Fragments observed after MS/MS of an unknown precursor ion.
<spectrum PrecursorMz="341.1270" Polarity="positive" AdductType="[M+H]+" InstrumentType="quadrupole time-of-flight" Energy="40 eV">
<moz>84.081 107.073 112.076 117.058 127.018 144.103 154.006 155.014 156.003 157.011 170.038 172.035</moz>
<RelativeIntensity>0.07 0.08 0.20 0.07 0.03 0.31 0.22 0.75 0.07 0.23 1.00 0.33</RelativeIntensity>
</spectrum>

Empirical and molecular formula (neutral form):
C16H21ClN2O4
Write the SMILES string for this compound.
COC(=O)C1CCN(C(=O)CNc2cc(Cl)ccc2OC)CC1
